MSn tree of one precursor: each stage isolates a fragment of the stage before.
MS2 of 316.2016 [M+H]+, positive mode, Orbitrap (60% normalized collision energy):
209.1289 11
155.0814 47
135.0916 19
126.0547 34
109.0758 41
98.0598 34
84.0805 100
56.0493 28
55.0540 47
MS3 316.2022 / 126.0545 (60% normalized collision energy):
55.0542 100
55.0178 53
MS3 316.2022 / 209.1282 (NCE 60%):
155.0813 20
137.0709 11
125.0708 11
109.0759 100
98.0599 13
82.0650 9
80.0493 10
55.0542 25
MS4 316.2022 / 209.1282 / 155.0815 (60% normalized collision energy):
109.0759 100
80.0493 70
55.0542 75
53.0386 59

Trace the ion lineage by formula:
C18H26N3O2+, minus C12H18N2 gives C6H8NO2+
C18H26N3O2+, minus C7H9N gives C11H17N2O2+, minus C4H6 gives C7H11N2O2+
formula: C18H25N3O2
smiles: C1(C(=O)N2CCC(N(C)c3ccccc3)CC2)CCNC(=O)C1
